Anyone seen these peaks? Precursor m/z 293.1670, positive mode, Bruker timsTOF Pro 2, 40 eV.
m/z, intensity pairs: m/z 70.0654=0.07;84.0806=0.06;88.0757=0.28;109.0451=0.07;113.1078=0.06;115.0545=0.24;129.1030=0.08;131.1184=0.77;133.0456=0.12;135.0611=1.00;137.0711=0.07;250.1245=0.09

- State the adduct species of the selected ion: [M+H]+
- Formula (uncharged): C16H21FN2O2
- If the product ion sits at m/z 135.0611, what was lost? C7H14N2O2
- Characteristic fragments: 109.0451 = fluorobenzyl
- SMILES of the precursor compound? O=C(CC=Cc1cccc(F)c1)N1CCN(CCO)CC1
- Annotated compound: 4-(3-fluorophenyl)-1-[4-(2-hydroxyethyl)piperazin-1-yl]but-3-en-1-one
